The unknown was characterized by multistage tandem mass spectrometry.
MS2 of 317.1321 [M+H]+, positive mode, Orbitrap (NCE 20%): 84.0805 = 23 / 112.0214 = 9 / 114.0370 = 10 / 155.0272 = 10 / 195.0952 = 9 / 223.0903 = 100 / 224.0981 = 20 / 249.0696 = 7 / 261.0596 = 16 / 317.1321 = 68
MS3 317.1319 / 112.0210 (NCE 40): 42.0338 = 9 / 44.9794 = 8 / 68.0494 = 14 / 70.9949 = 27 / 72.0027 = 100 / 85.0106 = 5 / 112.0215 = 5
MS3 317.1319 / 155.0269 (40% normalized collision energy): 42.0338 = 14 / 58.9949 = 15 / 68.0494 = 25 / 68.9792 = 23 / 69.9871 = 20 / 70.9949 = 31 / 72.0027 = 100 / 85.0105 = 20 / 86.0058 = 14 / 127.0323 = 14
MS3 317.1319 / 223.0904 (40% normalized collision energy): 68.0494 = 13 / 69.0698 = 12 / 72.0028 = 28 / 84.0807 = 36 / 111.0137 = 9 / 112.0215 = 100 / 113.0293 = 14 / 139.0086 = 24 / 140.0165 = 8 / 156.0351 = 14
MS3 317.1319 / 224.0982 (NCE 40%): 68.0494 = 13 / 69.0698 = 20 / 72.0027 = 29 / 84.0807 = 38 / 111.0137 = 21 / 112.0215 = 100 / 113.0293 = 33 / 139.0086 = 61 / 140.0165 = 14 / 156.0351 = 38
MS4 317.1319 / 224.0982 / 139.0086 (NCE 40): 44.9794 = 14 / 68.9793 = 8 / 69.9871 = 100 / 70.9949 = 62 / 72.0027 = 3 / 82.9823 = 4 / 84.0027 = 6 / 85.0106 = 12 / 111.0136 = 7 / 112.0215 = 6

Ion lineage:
C17H21N2O2S+, minus C12H15NO2 gives C5H6NS+
C17H21N2O2S+, minus C11H14O gives C6H7N2OS+
C17H21N2O2S+, minus C6H6O gives C11H15N2OS+
C17H21N2O2S+, minus C6H5O gives C11H16N2OS+, minus C5H11N gives C6H5NOS+
Q: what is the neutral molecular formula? C17H20N2O2S
Proposed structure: Cc1nc(COc2ccccc2)sc1C(=O)NC1CCCC1
